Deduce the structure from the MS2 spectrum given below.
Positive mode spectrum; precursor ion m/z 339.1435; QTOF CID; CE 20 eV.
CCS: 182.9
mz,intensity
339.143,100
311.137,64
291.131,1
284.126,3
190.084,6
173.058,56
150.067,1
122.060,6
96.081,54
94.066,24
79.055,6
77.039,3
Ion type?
[M+H]+
Neutral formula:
C16H17F3N4O
Which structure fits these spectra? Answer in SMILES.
Cc1cccc(C(NC(=O)C2CCc3[nH]nnc3C2)C(F)(F)F)c1
What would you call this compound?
N-[2,2,2-trifluoro-1-(3-methylphenyl)ethyl]-4,5,6,7-tetrahydro-1H-1,2,3-benzotriazole-5-carboxamide
